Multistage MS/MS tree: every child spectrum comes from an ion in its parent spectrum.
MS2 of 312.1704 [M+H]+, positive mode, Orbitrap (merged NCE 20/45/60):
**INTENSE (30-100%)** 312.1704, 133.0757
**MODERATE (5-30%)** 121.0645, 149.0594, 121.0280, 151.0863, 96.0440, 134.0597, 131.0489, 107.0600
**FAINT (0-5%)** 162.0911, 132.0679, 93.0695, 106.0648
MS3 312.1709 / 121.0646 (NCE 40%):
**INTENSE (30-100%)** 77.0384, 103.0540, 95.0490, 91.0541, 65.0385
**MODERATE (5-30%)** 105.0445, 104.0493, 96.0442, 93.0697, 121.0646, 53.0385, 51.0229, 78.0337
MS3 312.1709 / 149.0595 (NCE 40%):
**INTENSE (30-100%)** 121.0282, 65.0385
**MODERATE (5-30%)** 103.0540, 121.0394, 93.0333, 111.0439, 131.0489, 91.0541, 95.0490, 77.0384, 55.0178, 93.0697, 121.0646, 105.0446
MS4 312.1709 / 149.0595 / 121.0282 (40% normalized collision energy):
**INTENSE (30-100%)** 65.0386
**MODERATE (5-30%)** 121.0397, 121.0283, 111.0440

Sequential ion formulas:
C18H22N3O2+, minus C10H13N3O gives C8H9O+
C18H22N3O2+, minus C9H13N3 gives C9H9O2+, minus C2H4 gives C7H5O2+
Formula: C18H21N3O2
Smiles: CCOc1ccccc1C(=O)N(C)C1CN(c2ccccn2)C1
